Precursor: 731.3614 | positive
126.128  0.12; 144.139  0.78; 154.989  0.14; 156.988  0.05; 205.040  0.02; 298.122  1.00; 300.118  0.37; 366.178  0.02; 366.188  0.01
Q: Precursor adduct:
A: [2M+H]+
Q: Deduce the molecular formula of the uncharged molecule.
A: C20H28ClNO3
Q: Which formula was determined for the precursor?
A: C40H57Cl2N2O6+
Q: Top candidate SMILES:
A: CCCC1(CO)CCN(C(=O)c2cc(Cl)ccc2OC2CCCC2)C1
Q: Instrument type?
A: Bruker timsTOF Pro 2
Q: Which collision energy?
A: 60 eV
Q: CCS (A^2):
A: 271.5
